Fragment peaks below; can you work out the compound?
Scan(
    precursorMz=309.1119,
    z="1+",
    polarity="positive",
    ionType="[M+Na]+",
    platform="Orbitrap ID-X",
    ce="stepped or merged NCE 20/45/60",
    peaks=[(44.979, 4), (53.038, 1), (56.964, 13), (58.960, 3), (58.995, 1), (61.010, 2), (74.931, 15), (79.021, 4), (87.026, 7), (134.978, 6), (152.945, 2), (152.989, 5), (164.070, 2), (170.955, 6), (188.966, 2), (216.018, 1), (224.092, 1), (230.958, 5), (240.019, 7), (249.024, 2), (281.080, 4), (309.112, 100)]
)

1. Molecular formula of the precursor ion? C15H15FN4NaO+
2. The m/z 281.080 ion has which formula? C13H11FN4NaO+
3. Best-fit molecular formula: C15H15FN4O
4. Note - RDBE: 10
5. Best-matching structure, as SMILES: O=C(Nc1ccn(-c2ncccc2F)n1)C1CC12CCC2
